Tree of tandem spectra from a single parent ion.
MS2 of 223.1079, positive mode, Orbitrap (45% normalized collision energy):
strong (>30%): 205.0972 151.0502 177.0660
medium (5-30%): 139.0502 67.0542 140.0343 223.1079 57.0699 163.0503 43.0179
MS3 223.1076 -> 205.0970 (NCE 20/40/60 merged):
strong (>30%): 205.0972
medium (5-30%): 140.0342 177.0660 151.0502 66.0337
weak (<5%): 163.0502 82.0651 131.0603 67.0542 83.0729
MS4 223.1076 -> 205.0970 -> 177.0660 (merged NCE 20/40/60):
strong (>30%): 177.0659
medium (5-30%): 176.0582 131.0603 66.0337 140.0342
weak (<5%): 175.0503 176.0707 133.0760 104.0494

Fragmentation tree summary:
C11H15N2O3+ -(H2O)-> C11H13N2O2+ -(C2H4)-> C9H9N2O2+
How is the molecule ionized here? [M+H]+. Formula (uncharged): C11H14N2O3. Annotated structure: O=C(O)c1ccnc(N2CCCC2CO)c1. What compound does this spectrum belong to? 2-[2-(hydroxymethyl)pyrrolidin-1-yl]pyridine-4-carboxylic acid.
